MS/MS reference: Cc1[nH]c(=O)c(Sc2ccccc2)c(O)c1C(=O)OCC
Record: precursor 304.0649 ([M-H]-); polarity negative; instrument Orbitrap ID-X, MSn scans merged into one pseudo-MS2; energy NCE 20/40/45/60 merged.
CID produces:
m/z	Height	Annotation
65.9984	31
71.9675	42
94.9835	7
108.9992	18	C5H3NS-
109.0115	8	C6H5S-
110.0071	23	C5H4NS-
111.0149	51	C5H5NS-
136.9939	23	C6H3NOS-
149.0066	51
155.0047	17	C6H5NO2S-
173.0303	7	C10H7NS-
183.0356	14	C8H9NO2S-
187.0458	10	C11H9NS-
188.0537	41	C11H10NS-
189.0378	13
214.0329	43	C12H8NOS-
232.0436	97	C12H10NO2S-
258.0220	33	C13H8NO3S-
260.0746	72	C14H14NO2S-
304.0639	100	C15H14NO4S-
